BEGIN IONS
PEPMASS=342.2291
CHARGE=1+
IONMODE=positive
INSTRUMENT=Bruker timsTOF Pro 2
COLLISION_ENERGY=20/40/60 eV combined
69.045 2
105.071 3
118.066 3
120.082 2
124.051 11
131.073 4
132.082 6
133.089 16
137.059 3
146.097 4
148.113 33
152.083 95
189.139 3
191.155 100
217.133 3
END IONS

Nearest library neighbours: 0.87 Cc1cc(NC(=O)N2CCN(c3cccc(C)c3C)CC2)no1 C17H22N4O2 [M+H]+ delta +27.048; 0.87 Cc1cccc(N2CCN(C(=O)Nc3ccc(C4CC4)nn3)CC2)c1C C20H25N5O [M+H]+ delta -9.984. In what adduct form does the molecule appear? [M+H]+. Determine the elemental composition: C19H27N5O. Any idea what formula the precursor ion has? C19H28N5O+. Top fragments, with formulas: 191.155 C12H19N2+, 152.083 C7H10N3O+, 148.113 C10H14N+, 133.089 C9H11N+, 124.051 C5H6N3O+. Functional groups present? aniline nitrogen; urea; benzene ring; piperazine; pyrazole. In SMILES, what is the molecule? CCc1nn(C)cc1NC(=O)N1CCN(c2cc(C)ccc2C)CC1. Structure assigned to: 4-(2,5-dimethylphenyl)-N-(3-ethyl-1-methyl-1H-pyrazol-4-yl)piperazine-1-carboxamide.
